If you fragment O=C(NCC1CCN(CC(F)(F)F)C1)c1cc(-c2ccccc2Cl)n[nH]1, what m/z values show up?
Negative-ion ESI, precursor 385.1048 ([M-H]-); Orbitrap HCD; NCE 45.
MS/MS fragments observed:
40.0190 27
65.0143 63
135.9959 19
141.0459 18
177.0226 100
385.1072 11
